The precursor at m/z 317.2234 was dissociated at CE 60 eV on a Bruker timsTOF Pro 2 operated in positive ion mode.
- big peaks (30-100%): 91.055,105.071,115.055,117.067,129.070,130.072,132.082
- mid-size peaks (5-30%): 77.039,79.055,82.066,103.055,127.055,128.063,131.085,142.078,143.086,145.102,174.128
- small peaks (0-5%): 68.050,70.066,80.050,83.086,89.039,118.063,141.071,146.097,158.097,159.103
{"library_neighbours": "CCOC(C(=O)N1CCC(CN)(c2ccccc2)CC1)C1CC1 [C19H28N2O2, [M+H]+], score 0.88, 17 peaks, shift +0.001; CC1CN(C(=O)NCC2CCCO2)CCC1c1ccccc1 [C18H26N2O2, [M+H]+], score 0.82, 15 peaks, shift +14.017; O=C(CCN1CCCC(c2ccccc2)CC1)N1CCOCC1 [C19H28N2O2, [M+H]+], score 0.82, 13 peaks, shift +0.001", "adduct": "[M+H]+", "formula": "C19H28N2O2", "smiles": "C1CN(C(=O)NC2CCCCC2)CCC1(CO)c1ccccc1"}
